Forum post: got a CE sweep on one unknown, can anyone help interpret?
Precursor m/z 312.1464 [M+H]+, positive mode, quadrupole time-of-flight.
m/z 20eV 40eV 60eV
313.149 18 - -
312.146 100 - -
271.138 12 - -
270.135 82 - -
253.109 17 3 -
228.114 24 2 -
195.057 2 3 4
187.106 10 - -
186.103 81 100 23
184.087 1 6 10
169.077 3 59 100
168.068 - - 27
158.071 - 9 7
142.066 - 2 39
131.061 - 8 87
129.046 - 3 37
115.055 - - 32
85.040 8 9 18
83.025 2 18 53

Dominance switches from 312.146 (C16H18N5O2+) to 169.077 (C11H9N2+) across the collision energy range.
Q: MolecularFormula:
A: C16H17N5O2
Q: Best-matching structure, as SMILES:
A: CC(=O)NC1(c2nc(C)no2)CCN(c2ccc(C#N)cc2)C1
